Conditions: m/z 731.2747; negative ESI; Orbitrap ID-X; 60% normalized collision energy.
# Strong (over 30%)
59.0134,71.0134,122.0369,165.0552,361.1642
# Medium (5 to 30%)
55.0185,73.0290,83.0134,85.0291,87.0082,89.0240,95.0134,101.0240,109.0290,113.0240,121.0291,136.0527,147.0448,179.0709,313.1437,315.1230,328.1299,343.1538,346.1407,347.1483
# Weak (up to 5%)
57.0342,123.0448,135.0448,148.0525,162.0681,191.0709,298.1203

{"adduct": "[M+HCOO]-", "formula": "C32H46O16", "class": "Lignans, neolignans and related compounds / Lignan glycosides", "smiles": "c1cc(O)c(OC)cc1CC(COC1OC(CO)C(O)C(O)C1O)C(COC1OC(CO)C(O)C(O)C1O)Cc1ccc(O)c(OC)c1", "name": "Secoisolariciresinol diglucoside", "main_genus": "Linum"}
